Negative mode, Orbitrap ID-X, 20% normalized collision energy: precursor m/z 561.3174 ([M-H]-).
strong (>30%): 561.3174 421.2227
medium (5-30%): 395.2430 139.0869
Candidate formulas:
C25H47ClN6O6 (+0.2 ppm), C31H47FN2O4S (+1.1 ppm), C26H48ClFN6O2S (+2.6 ppm), C27H47FN2O9 (-3.3 ppm), C31H42N6O4 (-3.7 ppm); 122 CHNOPSFCl formulas within 5 ppm
What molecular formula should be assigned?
C31H42N6O4
Structure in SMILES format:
CCN1C(C)(C)CC(Oc2ccc(C(=O)Nc3ccc(NC(=O)Nc4cc(C(C)(C)C)on4)cc3)nc2)CC1(C)C
